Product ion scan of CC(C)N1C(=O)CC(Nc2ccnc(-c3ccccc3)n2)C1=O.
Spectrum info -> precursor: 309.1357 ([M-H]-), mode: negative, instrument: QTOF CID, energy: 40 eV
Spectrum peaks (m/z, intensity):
- high, 30-100%: 170.0722 [C10H8N3-]
- mid, 5-30%: 169.0774 [C11H9N2-],196.0874 [C12H10N3-],209.0600
